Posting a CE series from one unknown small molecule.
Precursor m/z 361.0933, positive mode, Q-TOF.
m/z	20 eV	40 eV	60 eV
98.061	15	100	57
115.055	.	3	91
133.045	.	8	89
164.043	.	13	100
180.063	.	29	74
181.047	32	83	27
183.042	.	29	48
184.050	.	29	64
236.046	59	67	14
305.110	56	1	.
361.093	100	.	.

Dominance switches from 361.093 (C16H17ClF3N2O2+) to 164.043 (C10H6F2+) across the collision energy range.
1. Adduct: [M+H]+
2. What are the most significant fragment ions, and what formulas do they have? 305.110 C16H15F2N2O2+; 236.046 C10H10ClF3N+; 184.050 C10H7F3+; 183.042 C10H6F3+; 164.043 C10H6F2+; 115.055 C9H7+; 98.061 C5H8NO+
3. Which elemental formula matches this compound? C16H16ClF3N2O2
4. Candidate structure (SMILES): CN1CC(C(=O)NC2(c3cc(C(F)(F)F)ccc3Cl)CC2)CC1=O
